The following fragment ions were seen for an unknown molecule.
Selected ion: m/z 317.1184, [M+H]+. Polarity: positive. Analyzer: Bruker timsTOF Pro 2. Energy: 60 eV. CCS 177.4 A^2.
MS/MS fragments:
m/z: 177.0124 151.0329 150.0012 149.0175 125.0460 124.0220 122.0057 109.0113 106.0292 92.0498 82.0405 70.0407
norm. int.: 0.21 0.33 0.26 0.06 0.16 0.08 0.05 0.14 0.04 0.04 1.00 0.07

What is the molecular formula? C14H16N6OS. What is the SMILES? CC(C)n1cnnc1CNC(=O)Nc1nc2ccccc2s1. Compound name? 1-(1,3-benzothiazol-2-yl)-3-{[4-(propan-2-yl)-4H-1,2,4-triazol-3-yl]methyl}urea.
